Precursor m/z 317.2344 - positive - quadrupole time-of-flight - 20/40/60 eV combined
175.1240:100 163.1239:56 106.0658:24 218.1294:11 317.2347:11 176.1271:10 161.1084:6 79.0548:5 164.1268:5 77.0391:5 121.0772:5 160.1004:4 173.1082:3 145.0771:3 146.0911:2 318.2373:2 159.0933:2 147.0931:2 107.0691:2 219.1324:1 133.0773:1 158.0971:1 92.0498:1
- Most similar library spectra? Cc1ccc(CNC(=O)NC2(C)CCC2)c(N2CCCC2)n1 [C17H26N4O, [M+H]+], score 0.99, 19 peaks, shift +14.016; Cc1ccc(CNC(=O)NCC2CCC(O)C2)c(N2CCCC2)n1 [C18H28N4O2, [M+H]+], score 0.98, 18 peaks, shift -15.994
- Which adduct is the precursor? [M+H]+
- Neutral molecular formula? C18H28N4O
- Annotated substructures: urea; pyridine; pyrrolidine
- 2D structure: C=CCC(CC)NC(=O)NCc1ccc(C)nc1N1CCCC1
